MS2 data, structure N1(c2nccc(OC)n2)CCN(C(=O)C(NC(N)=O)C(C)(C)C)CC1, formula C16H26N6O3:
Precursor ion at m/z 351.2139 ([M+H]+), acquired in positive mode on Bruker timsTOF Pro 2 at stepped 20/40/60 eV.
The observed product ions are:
69.070 : 3% C5H9+, 86.096 : 31% C5H12N+, 95.061 : 4% C5H7N2+, 109.040 : 4% C5H5N2O+, 124.087 : 2% C6H10N3+,
126.067 : 3% C5H8N3O+, 129.103 : 16% C6H13N2O+, 152.082 : 55% C7H10N3O+, 157.097 : 3% C7H13N2O2+, 178.098 : 4% C9H12N3O+,
195.125 : 100% C9H15N4O+, 308.209 : 8% C15H26N5O2+, 334.188 : 3% C16H24N5O3+, 351.214 : 14% C16H27N6O3+
CCS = 178.5
